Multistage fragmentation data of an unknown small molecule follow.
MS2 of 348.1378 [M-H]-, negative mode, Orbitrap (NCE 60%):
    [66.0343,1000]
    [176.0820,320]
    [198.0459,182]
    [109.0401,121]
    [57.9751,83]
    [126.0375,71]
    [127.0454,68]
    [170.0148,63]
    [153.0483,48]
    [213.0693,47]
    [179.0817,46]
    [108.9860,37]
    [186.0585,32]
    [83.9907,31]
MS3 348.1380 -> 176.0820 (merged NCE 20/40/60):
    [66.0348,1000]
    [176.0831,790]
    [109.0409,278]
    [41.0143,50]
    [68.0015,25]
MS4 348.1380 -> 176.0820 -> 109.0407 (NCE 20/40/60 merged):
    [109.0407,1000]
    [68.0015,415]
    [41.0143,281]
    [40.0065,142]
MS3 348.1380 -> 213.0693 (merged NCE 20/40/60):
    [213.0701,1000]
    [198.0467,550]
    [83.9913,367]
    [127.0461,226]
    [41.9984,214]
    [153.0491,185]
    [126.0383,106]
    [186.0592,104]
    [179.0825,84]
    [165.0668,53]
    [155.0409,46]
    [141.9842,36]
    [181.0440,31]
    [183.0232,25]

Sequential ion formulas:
C17H22N3O3S- -(C8H9NO)-> C9H13N2O2S-
FORMULA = C17H23N3O3S
SMILES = COC(=O)c1nc(NC(=O)CCCn2cccc2)sc1CC(C)C
NAME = methyl 5-isobutyl-2-{[4-(1H-pyrrol-1-yl)butanoyl]amino}-1,3-thiazole-4-carboxylate
